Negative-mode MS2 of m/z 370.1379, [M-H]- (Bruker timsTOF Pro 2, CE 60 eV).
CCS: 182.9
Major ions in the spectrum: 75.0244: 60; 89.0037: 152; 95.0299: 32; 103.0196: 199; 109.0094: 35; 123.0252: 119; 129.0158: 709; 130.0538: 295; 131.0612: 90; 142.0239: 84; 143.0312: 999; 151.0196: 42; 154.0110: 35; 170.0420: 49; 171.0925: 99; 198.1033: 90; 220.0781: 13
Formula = C20H19F2N3O2
Smiles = CC(C)(Cc1nc2ccccc2[nH]1)C(=O)NC1COc2cc(F)cc(F)c21
